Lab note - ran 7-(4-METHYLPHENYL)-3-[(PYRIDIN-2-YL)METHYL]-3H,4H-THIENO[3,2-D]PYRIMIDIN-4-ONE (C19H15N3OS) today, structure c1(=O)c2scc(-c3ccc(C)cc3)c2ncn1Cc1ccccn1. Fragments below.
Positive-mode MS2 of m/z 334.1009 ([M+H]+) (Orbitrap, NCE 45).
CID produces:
65.038 (9%) 80.049 (4%) 92.049 (23%) 110.060 (100%) 135.055 (3%) 200.052 (3%) 226.032 (3%) 227.063 (4%) 242.050 (4%) 291.095 (7%) 306.105 (3%) 334.100 (28%)
